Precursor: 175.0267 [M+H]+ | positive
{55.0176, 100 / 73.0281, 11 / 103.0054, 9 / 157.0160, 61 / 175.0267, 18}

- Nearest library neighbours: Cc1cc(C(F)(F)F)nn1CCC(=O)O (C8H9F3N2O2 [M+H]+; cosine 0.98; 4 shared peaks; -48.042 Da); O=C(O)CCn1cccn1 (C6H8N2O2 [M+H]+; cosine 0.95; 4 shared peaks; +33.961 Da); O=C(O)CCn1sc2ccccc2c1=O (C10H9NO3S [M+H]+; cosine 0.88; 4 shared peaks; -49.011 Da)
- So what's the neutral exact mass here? 174.0196
- What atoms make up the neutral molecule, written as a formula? C6H7ClN2O2
- Unsaturation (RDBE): 4
- Putative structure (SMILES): O=C(O)CCn1cc(Cl)cn1
- Name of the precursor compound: 3-(4-chloro-1H-pyrazol-1-yl)propanoic acid
- Which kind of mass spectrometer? Orbitrap ID-X
- CE: NCE 20%
